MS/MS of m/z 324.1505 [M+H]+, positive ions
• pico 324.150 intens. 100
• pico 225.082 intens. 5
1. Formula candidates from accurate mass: C11H19F6N3O (0.0 ppm), C19H18FN3O (-0.5 ppm), C11H20ClF2N7 (-1.4 ppm), C11H22FN5O3S (+1.5 ppm), C14H27ClNO3P (+4.7 ppm); 19 CHNOPSFCl formulas within 5 ppm
2. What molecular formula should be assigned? C19H18FN3O
3. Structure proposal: O=C(CCc1c(-c2ccc(F)cc2)nc2ccccn12)NC1CC1
4. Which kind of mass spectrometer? Orbitrap ID-X
5. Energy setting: 20% (normalized)
